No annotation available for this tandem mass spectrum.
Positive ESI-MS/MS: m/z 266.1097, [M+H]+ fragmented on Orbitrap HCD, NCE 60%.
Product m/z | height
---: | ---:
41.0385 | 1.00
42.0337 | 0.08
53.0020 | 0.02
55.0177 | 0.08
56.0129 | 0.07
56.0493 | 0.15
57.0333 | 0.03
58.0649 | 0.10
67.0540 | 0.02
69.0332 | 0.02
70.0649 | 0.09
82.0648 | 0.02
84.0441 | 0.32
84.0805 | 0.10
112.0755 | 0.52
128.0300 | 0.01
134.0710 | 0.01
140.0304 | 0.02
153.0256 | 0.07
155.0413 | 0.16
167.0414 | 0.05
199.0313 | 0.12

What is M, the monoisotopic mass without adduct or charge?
265.1027
Calculated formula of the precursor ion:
C13H14F2N3O+
Looking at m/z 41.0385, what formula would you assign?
C3H5+
Q: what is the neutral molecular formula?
C13H13F2N3O
Calc. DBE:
8
Substructures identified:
amide, benzene ring, imidazole, aryl fluoride
Molecular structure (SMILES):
n1(CCC(=O)NC2CC2)cnc2cc(F)c(F)cc21
